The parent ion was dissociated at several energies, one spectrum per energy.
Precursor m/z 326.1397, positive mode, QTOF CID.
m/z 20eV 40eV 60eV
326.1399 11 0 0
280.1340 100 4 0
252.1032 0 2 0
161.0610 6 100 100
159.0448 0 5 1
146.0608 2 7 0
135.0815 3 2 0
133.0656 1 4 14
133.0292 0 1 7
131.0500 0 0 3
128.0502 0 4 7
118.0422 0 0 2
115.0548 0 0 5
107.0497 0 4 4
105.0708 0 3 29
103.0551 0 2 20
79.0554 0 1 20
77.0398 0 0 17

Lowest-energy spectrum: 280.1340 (C18H18NO2+) on top. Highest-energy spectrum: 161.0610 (C10H9O2+) on top.
adduct: [M+H]+
fragments: 280.1340 C18H18NO2+; 161.0610 C10H9O2+; 133.0656 C9H9O+; 105.0708 C8H9+; 103.0551 C8H7+; 79.0554 C6H7+; 77.0398 C6H5+
formula: C19H19NO4
name: 2-[3-(2-methyl-2,3-dihydro-1-benzofuran-5-amido)phenyl]propanoic acid
smiles: CC1Cc2cc(C(=O)Nc3cccc(C(C)C(=O)O)c3)ccc2O1
